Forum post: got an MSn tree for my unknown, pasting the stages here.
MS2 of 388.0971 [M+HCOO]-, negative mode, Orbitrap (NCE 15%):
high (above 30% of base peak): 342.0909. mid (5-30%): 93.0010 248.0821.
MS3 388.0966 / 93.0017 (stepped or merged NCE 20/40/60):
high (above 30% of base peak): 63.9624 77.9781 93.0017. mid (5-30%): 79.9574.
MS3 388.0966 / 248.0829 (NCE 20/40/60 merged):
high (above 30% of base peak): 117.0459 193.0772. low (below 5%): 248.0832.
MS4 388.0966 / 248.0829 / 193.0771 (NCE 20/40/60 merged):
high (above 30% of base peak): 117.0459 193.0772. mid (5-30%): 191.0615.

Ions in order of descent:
C18H18N3O5S-, minus C16H13N3O3 gives C2H5O2S-
C18H18N3O5S-, minus C3H8O4S gives C15H10N3O-, minus C2HNO gives C13H9N2-
1. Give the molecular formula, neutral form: C17H17N3O3S
2. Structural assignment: CS(=O)(=O)CC(=O)NCc1ccc(-n2cnc3ccccc32)cc1
